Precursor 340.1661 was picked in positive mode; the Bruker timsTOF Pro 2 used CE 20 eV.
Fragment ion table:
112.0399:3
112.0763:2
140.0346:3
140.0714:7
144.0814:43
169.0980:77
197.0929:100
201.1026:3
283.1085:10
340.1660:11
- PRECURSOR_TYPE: [M+H]+
- So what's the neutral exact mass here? 339.1583
- Determine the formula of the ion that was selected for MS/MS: C19H22N3O3+
- Give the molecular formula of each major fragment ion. 283.1085 C16H15N2O3+, 197.0929 C9H13N2O3+, 169.0980 C8H13N2O2+, 144.0814 C10H10N+, 140.0714 C7H10NO2+
- Can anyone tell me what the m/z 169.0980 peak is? C8H13N2O2+
- For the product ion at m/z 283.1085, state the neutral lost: C3H7N
- Formula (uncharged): C19H21N3O3
- RDBE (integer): 11
- Groups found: amide; lactam; benzene ring
- Substance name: 2-[(1-ethyl-5-oxopyrrolidin-3-yl)formamido]-N-(naphthalen-1-yl)acetamide
- Structure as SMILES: CCN1CC(C(=O)NCC(=O)Nc2cccc3ccccc23)CC1=O
